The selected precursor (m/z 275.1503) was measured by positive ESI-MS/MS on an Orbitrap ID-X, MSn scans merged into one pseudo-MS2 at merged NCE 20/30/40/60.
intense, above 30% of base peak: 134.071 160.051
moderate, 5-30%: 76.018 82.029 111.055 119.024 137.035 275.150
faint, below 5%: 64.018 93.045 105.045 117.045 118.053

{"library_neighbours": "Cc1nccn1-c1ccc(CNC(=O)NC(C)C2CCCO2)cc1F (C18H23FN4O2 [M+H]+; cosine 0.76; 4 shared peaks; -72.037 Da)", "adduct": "[M+H]+", "formula": "C14H18N4O2", "precursor_ion": "C14H19N4O2+", "smiles": "CC1(NC(=O)Nc2ccn3ccnc3c2)CCCOC1"}
